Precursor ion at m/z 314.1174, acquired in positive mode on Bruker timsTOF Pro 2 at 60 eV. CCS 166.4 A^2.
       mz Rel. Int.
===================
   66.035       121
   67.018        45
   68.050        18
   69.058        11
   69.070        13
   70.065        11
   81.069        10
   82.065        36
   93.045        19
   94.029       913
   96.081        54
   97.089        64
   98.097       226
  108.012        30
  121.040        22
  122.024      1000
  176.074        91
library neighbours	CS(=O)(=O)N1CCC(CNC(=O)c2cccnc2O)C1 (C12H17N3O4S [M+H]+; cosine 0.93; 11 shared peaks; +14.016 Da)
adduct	[M+H]+
formula	C13H19N3O4S
fragments	176.074 C7H14NO2S+; 122.024 C6H4NO2+; 98.097 C6H12N+; 94.029 C5H4NO+; 66.035 C4H4N+
smiles	C1CC(CNC(=O)c2cccnc2O)CCN1S(C)(=O)=O
name	2-hydroxy-N-[(1-methanesulfonylpiperidin-4-yl)methyl]pyridine-3-carboxamide
